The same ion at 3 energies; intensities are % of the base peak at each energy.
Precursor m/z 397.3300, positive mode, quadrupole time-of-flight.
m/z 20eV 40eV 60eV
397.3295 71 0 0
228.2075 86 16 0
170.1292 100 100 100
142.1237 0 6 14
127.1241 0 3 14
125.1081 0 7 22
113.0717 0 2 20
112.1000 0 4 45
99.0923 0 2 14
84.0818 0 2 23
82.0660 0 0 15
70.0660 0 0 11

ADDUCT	[M+H]+
FRAGMENTS	228.2075 C12H26N3O+, 170.1292 C8H16N3O+, 142.1237 C8H16NO+, 127.1241 C7H15N2+, 125.1081 C7H13N2+, 113.0717 C5H9N2O+, 112.1000 C6H12N2+, 99.0923 C5H11N2+
FORMULA	C20H40N6O2
SMILES	CC(C)N1CCOC(CN2CCN(C(=O)NCC3CN(C)CCN3C)CC2)C1
